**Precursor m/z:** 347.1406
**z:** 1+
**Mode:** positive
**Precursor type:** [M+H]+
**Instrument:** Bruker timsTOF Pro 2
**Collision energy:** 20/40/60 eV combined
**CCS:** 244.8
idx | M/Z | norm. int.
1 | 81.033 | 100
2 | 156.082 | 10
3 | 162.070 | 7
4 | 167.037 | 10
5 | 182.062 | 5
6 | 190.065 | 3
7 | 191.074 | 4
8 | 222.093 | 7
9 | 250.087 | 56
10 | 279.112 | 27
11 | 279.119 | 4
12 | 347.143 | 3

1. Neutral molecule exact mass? 346.1329
2. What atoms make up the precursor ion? C18H20FN2O4+
3. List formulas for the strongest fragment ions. 279.112 C17H15N2O2+; 250.087 C13H13FNO3+; 167.037 C8H6FNO2+; 156.082 C8H11FNO+; 81.033 C5H5O+
4. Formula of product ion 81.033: C5H5O+
5. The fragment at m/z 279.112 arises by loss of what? CH5FO2
6. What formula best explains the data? C18H19FN2O4
7. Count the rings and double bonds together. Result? 10
8. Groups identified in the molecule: amide; lactam; methoxy; benzene ring; furan; aryl fluoride
9. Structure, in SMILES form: COc1cc(F)ccc1N(C)C(=O)C1CC(=O)N(Cc2ccco2)C1
